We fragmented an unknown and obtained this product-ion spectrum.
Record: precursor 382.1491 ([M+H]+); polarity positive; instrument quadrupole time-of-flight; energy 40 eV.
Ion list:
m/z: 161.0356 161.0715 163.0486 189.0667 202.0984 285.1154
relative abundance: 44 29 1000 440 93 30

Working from [M+H]+: M = 382.1491 - 1.0073 = 381.1418 Da.
Formula: C17H18F3N5O2, +1.5 ppm, RDBE 10 (one of 96 candidates at 10 ppm).
Identify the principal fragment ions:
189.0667 C10H9N2O2+, loss of C7H10F3N3
163.0486 C6H6F3N2+, loss of C11H13N3O2
161.0356 C8H5N2O2+, loss of C9H14F3N3
Interpreted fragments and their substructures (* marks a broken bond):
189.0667 *C(=O)c1ccc2c(c1)[nH]c(=O)n2CC
163.0486 *Cc1cn(C)nc1C(F)(F)F
161.0356 *C(=O)c1ccc2c(c1)[nH]c(=O)n2*
Solution: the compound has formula C17H18F3N5O2 and SMILES CCn1c(=O)[nH]c2cc(C(=O)N(C)Cc3cn(C)nc3C(F)(F)F)ccc21.
